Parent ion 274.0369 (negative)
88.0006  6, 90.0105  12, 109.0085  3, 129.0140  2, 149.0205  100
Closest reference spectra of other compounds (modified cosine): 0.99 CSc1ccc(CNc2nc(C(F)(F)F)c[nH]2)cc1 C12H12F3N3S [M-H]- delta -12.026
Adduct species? [M-H]-
What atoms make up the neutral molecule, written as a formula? C11H9ClF3N3
What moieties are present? benzene ring; imidazole; trifluoromethyl; aryl chloride
Structure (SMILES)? FC(F)(F)c1c[nH]c(NCc2ccccc2Cl)n1
Instrument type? Bruker timsTOF Pro 2
Collision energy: 40 eV
